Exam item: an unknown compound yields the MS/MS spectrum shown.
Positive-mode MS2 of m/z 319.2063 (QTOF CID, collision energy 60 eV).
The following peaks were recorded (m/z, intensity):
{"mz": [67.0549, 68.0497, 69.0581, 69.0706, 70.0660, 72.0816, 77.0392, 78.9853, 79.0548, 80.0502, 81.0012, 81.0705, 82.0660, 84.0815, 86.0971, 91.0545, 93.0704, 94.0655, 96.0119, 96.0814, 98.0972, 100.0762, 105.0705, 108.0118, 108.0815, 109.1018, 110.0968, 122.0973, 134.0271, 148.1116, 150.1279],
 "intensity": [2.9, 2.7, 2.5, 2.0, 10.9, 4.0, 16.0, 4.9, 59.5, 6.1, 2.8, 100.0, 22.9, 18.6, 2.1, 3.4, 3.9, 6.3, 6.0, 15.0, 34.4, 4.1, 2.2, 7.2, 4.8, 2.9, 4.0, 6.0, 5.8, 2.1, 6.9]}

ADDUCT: [M+H]+
NEUTRAL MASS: 318.1977
PRECURSOR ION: C15H31N2O3S+
FRAGMENTS: 98.0972 C6H12N+; 84.0815 C5H10N+; 82.0660 C5H8N+; 81.0705 C6H9+; 79.0548 C6H7+
FORMULA: C15H30N2O3S
GROUPS: secondary amine, sulfonamide
SMILES: C1CCC(NS(C)(=O)=O)C1CNC1CC(C)(C)OC1(C)C
